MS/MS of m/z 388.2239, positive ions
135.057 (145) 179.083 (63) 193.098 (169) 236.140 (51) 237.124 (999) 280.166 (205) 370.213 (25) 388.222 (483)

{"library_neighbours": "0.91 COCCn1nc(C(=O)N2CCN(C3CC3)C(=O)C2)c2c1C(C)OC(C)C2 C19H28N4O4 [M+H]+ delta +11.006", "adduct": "[M+H]+", "neutral_mass": "387.2158", "formula": "C21H29N3O4", "precursor_ion": "C21H30N3O4+", "fragments": "280.166 C14H22N3O3+; 237.124 C12H17N2O3+; 193.098 C10H13N2O2+; 179.083 C9H11N2O2+; 135.057 C7H7N2O+", "smiles": "O1C(C)Cc2c(C(=O)NCCOc3ccccc3C)nn(CCOC)c2C1C", "instrument": "Bruker timsTOF Pro 2", "collision_energy": "stepped 20/40/60 eV", "ccs": "196.5"}
